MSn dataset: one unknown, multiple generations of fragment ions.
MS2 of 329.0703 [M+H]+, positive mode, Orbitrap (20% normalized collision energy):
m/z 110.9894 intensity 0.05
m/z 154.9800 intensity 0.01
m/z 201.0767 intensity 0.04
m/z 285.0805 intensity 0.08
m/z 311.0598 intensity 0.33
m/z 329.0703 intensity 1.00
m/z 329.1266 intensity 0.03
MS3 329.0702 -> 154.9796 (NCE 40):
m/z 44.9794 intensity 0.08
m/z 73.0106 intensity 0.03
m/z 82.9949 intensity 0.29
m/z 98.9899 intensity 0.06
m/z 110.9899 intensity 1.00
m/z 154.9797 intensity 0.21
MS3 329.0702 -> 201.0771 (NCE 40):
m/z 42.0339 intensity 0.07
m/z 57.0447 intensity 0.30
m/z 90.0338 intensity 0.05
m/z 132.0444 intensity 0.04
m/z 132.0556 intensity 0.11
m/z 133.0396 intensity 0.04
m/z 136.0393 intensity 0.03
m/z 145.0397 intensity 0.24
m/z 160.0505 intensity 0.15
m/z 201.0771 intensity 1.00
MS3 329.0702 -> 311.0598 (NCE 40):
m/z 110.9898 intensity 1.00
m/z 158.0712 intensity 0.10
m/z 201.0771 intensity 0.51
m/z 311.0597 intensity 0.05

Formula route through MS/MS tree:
C15H13N4O3S+ -(C9H10N4)-> C6H3O3S+
C15H13N4O3S+ -(C5H4O2S)-> C10H9N4O+
C15H13N4O3S+ -(H2O)-> C15H11N4O2S+
What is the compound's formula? C15H12N4O3S
What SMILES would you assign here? Cc1nc(-c2cccc(NC(=O)c3ccc(C(=O)O)s3)c2)n[nH]1
